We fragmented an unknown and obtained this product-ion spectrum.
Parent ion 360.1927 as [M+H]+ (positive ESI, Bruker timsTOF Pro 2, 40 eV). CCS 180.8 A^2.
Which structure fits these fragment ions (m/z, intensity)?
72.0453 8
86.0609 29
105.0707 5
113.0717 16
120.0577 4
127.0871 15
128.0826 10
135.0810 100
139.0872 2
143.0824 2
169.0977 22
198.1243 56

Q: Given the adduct [M+H]+, what is the neutral mass? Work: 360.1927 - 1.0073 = 359.1854 Da.
There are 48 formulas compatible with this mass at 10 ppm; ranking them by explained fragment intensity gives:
C16H26FN3O5 -0.6 ppm, 100%
C12H25N9O2S +0.6 ppm, 100%
C19H25N3O4 +2.6 ppm, 100%
C14H26ClN7O2 +4.9 ppm, 100%
C13H26N7O3P +5.4 ppm, 100%
Result: C19H25N3O4 (+2.6 ppm, RDBE 9). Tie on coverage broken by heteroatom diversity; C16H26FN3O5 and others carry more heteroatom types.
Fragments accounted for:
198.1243 C9H16N3O2+, loss of C10H10O2
169.0977 C8H13N2O2+, loss of C11H13NO2
135.0810 C9H11O+, loss of C10H15N3O3
128.0826 C5H10N3O+, loss of C14H16O3
127.0871 C6H11N2O+, loss of C13H15NO3
113.0717 C5H9N2O+, loss of C14H17NO3
105.0707 C8H9+, loss of C11H17N3O4
86.0609 C4H8NO+, loss of C15H18N2O3
72.0453 C3H6NO+, loss of C16H20N2O3
Fragment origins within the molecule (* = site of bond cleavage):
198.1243 *N1CCOC(c2nnc(C(C)C)o2)C1
135.0810 *Cc1ccc(C)c(OC)c1
127.0871 *C(*)c1nnc(C(C)C)o1
113.0717 *c1nnc(C(C)C)o1
Pretty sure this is COc1cc(CC(=O)N2CCOC(c3nnc(C(C)C)o3)C2)ccc1C - formula checks out as C19H25N3O4.
